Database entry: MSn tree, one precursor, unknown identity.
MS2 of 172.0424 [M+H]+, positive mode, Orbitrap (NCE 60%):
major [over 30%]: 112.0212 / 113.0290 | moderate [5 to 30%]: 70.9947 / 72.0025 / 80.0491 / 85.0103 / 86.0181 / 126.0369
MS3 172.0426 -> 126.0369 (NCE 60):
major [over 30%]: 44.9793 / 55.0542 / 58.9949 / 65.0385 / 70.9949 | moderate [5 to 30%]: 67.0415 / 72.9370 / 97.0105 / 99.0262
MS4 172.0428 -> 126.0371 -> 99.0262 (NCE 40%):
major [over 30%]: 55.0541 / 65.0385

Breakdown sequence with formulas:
C7H10NO2S+ -(CH2O2)-> C6H8NS+ -(CHN)-> C5H7S+
Formula	C7H9NO2S
Smiles	Cc1ncsc1CCC(=O)O
